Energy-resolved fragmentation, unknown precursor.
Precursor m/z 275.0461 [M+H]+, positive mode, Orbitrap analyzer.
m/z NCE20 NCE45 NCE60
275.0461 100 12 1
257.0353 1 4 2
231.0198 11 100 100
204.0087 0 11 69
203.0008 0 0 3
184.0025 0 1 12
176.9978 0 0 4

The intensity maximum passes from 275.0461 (C11H10F3N2OS+) at low energy to 231.0198 (C9H6F3N2S+) at high energy.
{"formula": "C11H9F3N2OS", "smiles": "OC1CN(c2nc3cc(C(F)(F)F)ccc3s2)C1"}
